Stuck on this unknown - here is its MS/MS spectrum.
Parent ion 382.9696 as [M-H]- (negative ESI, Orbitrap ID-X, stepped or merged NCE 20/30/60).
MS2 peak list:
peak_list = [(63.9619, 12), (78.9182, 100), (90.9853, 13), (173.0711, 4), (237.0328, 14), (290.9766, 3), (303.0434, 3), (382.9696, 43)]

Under [M-H]-, neutral M equals 382.9696 + 1.0073 = 383.9769 Da.
Allowing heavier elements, C14H13BrN2O4S fits at -2.8 ppm (RDBE 9).
Product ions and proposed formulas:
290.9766 C12H8BrN2O2-, loss of C2H4O2S
237.0328 C10H9N2O3S-, loss of C4H3BrO
173.0711 C10H9N2O-, loss of C4H3BrO3S
90.9853 C2H3O2S-, loss of C12H9BrN2O2
78.9182 Br-, loss of C14H12N2O4S; bromide
63.9619 O2S-, loss of C14H12BrN2O2
The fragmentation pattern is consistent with O=C(Nc1cccc(N2CCCS2(=O)=O)c1)c1ccc(Br)o1, formula C14H13BrN2O4S.
